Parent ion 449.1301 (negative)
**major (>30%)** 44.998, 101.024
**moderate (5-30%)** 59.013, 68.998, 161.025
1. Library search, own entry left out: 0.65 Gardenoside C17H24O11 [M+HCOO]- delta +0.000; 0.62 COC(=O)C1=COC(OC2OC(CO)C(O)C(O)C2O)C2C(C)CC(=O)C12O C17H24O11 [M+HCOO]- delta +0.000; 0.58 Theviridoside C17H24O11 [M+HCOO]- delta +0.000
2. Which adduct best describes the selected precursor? [M+HCOO]-
3. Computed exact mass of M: 404.1319
4. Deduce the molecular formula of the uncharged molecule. C17H24O11
5. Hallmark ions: 59.013 = acetate or sugar cross-ring ion
6. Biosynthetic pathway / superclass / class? Terpenoids > Monoterpenoids
7. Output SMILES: COC(=O)C1=COC(OC2OC(CO)C(O)C(O)C2O)C2C(CO)=CC(O)C12
8. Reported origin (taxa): Gardenia jasminoides, Mussaenda pubescens, Rothmannia macrophylla and others
9. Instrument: Orbitrap ID-X
10. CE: NCE 60%
